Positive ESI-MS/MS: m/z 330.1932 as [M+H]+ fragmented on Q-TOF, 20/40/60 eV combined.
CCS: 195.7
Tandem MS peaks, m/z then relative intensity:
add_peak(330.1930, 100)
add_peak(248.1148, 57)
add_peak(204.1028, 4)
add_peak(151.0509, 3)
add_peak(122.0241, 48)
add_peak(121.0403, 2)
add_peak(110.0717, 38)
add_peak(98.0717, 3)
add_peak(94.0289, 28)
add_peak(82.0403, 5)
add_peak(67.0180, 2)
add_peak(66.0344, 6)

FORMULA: C17H23N5O2
SMILES: CCn1cnnc1CNC(=O)c1ccnc(OC2CCCCC2)c1
